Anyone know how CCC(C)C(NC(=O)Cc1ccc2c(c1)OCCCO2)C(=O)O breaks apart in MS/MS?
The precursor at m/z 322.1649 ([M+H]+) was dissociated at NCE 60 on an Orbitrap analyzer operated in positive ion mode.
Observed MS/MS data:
41.0384	0.048 "C3H5+"
44.0493	0.085
55.0176	0.026 "C3H3O+"
69.0695	0.202 "C5H9+"
79.0539	0.057 "C6H7+"
86.0961	1.000 "C5H12N+"
107.0489	0.060 "C7H7O+"
117.0697	0.078 "C9H9+"
123.0438	0.062 "C7H7O2+"
135.0439	0.529 "C8H7O2+"
135.0803	0.057 "C9H11O+"
163.0754	0.600 "C10H11O2+"
